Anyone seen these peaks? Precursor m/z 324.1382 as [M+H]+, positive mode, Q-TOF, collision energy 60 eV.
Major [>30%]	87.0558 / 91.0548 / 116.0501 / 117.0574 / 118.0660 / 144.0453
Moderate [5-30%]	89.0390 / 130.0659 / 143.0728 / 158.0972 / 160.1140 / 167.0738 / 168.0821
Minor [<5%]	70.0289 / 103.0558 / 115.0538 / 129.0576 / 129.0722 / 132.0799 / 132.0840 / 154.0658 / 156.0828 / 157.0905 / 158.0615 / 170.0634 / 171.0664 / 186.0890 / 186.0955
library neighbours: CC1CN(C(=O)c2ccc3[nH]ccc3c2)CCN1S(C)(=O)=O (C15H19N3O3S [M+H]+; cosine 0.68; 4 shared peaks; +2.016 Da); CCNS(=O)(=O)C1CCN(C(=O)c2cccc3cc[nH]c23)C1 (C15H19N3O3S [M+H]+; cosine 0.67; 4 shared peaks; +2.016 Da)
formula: C15H21N3O3S
smiles: C(CNC(=O)c1cc2ccccc2n1CCC)NS(C)(=O)=O
name: N-(2-methanesulfonamidoethyl)-1-propyl-1H-indole-2-carboxamide
